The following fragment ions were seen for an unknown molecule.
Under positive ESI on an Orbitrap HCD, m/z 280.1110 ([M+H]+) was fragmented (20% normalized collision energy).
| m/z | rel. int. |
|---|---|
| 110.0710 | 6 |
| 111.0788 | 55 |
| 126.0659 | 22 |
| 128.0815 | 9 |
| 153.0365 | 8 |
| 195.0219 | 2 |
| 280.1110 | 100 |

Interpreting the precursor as [M+H]+ gives M = 280.1110 - 1.0073, i.e. 279.1037 Da.
My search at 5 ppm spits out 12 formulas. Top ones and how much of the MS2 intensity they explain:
C13H17N3O2S -1.5 ppm, 100%
C8H18ClN7S +1.5 ppm, 59%
C10H15F2N3O4 +2.4 ppm, 90%
C11H11F2N7 -2.4 ppm, 62%
The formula C13H17N3O2S best accounts for the observed fragments, at -1.5 ppm and RDBE 7.
Explained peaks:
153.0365 C8H9OS+, loss of C5H9N3O
111.0788 C5H9N3+, loss of C8H9O2S
110.0710 C5H8N3+, loss of C8H10O2S
Fragment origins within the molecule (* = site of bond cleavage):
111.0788 *Cc1nnc(C)n1C
110.0710 *Cc1nnc(C)n1C
Conclusion: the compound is c1(CS(=O)(=O)c2ccc(C)c(C)c2)nnc(C)n1C, formula C13H17N3O2S.
